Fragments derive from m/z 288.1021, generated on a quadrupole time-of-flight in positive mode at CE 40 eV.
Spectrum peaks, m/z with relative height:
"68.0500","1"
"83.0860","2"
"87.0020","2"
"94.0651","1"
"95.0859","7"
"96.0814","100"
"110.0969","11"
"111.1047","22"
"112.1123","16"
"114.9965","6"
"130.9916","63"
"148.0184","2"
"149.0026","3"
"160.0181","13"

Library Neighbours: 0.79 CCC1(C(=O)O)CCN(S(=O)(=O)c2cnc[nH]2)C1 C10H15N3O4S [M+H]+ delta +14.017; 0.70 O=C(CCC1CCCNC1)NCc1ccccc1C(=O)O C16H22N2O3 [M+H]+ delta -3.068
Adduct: [M+H]+
Formula: C11H17N3O4S
Name: 1-(1H-imidazole-4-sulfonyl)-3-(propan-2-yl)pyrrolidine-3-carboxylic acid
Smiles: CC(C)C1(C(=O)O)CCN(S(=O)(=O)c2c[nH]cn2)C1
